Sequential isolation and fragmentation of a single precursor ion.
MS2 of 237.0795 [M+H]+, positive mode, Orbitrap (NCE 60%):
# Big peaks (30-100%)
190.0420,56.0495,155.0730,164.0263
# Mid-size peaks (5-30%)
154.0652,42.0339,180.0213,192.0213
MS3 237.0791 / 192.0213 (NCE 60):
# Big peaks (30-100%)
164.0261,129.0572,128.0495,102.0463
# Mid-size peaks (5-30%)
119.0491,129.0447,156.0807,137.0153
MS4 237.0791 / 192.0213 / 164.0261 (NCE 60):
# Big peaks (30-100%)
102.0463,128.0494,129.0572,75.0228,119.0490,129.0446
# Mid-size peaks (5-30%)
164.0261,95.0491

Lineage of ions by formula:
C12H14ClN2O+, minus C2H7N gives C10H7ClNO+, minus CO gives C9H7ClN+
{"formula": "C12H13ClN2O", "smiles": "O=C1Nc2cc(Cl)ccc2C12CCNCC2"}
